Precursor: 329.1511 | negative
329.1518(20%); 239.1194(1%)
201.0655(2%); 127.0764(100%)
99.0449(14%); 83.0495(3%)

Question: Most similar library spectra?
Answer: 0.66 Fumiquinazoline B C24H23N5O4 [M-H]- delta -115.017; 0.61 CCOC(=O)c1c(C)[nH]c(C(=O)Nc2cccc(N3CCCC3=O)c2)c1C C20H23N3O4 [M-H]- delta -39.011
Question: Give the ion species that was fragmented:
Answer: [M-H]-
Question: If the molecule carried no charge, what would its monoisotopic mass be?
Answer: 330.1580
Question: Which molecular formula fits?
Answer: C18H22N2O4
Question: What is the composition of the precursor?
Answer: C18H21N2O4-
Question: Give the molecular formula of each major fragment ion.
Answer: 127.0764 C7H11O2-, 99.0449 C5H7O2-
Question: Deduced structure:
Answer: CCOC(=O)C1(C(=O)Nc2cccc(N3CCCC3=O)c2)CCC1
Question: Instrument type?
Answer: Bruker timsTOF Pro 2
Question: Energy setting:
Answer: 20/40/60 eV combined
Question: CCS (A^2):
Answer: 187.8
